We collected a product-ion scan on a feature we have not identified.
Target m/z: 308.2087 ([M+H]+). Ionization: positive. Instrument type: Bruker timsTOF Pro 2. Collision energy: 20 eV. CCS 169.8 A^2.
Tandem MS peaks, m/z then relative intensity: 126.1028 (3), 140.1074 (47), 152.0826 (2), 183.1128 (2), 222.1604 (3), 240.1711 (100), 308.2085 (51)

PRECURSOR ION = C15H26N5O2+
FORMULA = C15H25N5O2
SMILES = n1(CC(C)NC(=O)NCCN2CCCCCC2=O)ccnc1
